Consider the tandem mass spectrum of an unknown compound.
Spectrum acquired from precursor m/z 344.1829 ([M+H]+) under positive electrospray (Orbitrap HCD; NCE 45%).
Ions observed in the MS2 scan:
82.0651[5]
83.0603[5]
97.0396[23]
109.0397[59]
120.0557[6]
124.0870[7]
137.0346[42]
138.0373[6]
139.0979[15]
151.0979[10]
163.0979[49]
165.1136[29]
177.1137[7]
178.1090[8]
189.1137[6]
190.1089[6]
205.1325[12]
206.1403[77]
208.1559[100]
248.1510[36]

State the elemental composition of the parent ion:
C16H22N7O2+
State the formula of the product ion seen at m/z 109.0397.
C5H5N2O+
Fragment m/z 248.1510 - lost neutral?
C4H4N2O
Which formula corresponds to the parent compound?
C16H21N7O2
Propose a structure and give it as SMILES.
CN(C)c1ccc(N2CCN(C(=O)COc3ncccn3)CC2)nn1
